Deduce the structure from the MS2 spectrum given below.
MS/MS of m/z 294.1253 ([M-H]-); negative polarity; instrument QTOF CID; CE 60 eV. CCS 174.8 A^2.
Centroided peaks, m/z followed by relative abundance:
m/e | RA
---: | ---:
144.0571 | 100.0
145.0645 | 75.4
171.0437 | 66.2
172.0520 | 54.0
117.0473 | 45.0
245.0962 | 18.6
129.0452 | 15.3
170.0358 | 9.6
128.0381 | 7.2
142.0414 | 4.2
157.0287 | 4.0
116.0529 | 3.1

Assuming [M-H]-, what neutral mass results? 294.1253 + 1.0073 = 295.1326 Da.
Neutral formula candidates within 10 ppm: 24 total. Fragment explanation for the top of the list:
C10H17N9S -0.6 ppm, 95%
C17H17N3O2 +1.7 ppm, 99%
C14H18FN3O3 -2.2 ppm, 98%
C12H18ClN7 +4.6 ppm, 95%
C15H16F3N3 +10.0 ppm, 95%
C17H17N3O2 explains the most fragment signal, so it is taken as the formula (+1.7 ppm, 11 rings plus double bonds).
Product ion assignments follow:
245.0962 C16H11N3-, loss of CH5O2
172.0520 C9H6N3O-, loss of C8H10O
144.0571 C8H6N3-, loss of C9H10O2
142.0414 C8H4N3-, loss of C9H12O2
129.0452 C8H5N2-, loss of C9H11NO2
128.0381 C8H4N2-, loss of C9H12NO2
117.0473 C7H5N2-, loss of C10H11NO2
Pretty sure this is COCc1ccc(C(=O)Nc2ccc(C)c3cn[nH]c23)cc1 - formula checks out as C17H17N3O2.
